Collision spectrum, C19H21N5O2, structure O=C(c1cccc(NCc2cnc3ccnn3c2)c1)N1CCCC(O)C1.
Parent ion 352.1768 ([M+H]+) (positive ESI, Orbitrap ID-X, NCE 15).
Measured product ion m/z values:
+++ (>30%): m/z 84.081 269.104 352.177
++ (5-30%): m/z 251.093
+ (<5%): m/z 334.166
